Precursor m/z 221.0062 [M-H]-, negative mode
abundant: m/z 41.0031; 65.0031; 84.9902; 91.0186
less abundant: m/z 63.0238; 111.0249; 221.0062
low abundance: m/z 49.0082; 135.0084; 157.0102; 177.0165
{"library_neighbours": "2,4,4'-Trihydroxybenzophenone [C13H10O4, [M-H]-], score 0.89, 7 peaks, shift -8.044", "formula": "C8H5F3O4", "fragments": "135.0084 C7H3O3-; 91.0186 C6H3O-; 84.9902 CF3O-; 63.0238 C5H3-", "groups": "carboxylic acid; phenol; benzene ring; trifluoromethyl", "smiles": "c1(C(=O)O)cccc(O)c1OC(F)(F)F", "name": "3-hydroxy-2-(trifluoromethoxy)benzoic acid", "instrument": "Orbitrap ID-X, MSn scans merged into one pseudo-MS2", "collision_energy": "merged NCE 20/30/40/60"}
